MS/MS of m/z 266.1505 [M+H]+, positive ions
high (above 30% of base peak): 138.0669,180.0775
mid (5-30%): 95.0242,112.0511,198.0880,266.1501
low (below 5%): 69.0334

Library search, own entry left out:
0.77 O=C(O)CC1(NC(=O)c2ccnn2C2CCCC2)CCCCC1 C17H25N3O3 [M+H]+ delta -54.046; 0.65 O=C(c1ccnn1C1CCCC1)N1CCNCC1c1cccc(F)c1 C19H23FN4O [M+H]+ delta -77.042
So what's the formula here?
C13H19N3O3
Tentative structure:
CC(CC(=O)O)NC(=O)c1ccnn1CC1CCC1
MS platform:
Bruker timsTOF Pro 2
Collision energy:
20 eV
Collision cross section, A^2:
164.2
